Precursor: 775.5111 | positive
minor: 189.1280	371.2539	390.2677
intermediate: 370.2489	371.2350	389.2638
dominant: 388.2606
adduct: [2M+H]+
formula: C22H33N3O3
fragments: 388.2606 C22H34N3O3+, 370.2489 C22H32N3O2+
smiles: C1CCCC1(C(=O)N1CCCC(C(=O)NCCN)C1)c1ccc(C)c(OC)c1
name: N-(2-aminoethyl)-1-[1-(3-methoxy-4-methylphenyl)cyclopentanecarbonyl]piperidine-3-carboxamide
instrument: Bruker timsTOF Pro 2
collision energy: 40 eV
ccs: 281.9
